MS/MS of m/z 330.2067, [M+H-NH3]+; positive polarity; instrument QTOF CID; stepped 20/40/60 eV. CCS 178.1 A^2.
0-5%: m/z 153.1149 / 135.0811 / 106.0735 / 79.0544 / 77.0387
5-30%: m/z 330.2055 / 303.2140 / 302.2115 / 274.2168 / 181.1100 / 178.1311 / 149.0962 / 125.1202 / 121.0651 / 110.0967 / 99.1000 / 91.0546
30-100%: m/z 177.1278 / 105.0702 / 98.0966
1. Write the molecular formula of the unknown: C20H30N2O3
2. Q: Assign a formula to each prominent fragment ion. 177.1278 C12H17O+, 105.0702 C8H9+, 98.0966 C6H12N+
3. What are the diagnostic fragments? 91.0546 = benzyl/tropylium
4. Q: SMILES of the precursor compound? Cc1ccc(C(C)C)c(OC(C)C(=O)N2CCC(C)CC2C(N)=O)c1
5. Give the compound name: 4-methyl-1-{2-[5-methyl-2-(propan-2-yl)phenoxy]propanoyl}piperidine-2-carboxamide
